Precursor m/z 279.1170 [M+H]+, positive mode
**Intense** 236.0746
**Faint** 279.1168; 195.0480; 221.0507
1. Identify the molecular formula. C14H18N2O2S
2. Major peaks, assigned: 236.0746 C12H14NO2S+; 221.0507 C11H11NO2S+
3. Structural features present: methoxy, secondary amine, benzene ring, thiazole
4. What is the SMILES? CNCCc1nc(-c2ccc(OC)cc2OC)cs1
5. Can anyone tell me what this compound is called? {2-[4-(2,4-dimethoxyphenyl)-1,3-thiazol-2-yl]ethyl}(methyl)amine
6. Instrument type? Bruker timsTOF Pro 2
7. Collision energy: 20 eV
